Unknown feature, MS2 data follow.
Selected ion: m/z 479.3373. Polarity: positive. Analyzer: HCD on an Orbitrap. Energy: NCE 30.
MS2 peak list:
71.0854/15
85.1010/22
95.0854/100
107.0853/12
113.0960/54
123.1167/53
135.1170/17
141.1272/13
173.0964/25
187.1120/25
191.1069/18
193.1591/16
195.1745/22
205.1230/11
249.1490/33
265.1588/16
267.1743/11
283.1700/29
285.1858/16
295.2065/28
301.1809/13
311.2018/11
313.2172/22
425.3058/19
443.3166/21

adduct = [M+H]+
fragments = 295.2065 C21H27O+; 283.1700 C19H23O2+; 249.1490 C15H21O3+; 187.1120 C13H15O+; 173.0964 C12H13O+; 123.1167 C9H15+; 113.0960 C7H13O+; 95.0854 C7H11+
formula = C28H46O6
rdbe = 6
smiles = CC(C)C(C)CC(O)C(C)(O)C1CCC2(O)C3=CC(=O)C4CC(O)C(O)CC4(C)C3CCC12C
main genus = Polyporus
